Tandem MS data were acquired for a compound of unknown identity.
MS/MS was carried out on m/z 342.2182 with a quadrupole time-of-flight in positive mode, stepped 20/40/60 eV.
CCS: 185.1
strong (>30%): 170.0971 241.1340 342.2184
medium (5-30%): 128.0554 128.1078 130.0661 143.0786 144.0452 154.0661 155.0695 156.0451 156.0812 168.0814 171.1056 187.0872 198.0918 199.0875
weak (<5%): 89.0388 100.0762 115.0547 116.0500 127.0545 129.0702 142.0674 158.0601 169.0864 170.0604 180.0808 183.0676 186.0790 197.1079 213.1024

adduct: [M+H]+
formula: C20H27N3O2
groups: amide; tertiary amine; benzene ring; indole
smiles: O=C(NCCN1CCCOCC1)c1cc2ccccc2n1CC1CC1
